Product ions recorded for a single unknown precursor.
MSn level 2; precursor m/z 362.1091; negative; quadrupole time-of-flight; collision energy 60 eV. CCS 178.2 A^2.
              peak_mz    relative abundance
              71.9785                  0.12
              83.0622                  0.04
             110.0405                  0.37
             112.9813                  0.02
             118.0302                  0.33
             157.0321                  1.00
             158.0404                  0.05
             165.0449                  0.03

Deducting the [M-H]- adduct from the precursor gives 362.1091 + 1.0073 = 363.1164 Da.
96 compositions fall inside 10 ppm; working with C16H18FN5O2S (-0.4 ppm; RDBE 10).
Assigned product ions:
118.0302 C7H4NO-, loss of C9H13FN4OS
110.0405 C6H5FN-, loss of C10H12N4O2S
83.0622 C4H7N2-, loss of C12H10FN3O2S
Rough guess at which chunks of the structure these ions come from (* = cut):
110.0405 *N(*)c1ccccc1F
The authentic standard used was N-(2-cyanoethyl)-N-(2-fluorophenyl)-2-[(5-hydroxy-4-propyl-4H-1,2,4-triazol-3-yl)sulfanyl]acetamide, C16H18FN5O2S, SMILES CCCn1c(O)nnc1SCC(=O)N(CCC#N)c1ccccc1F.
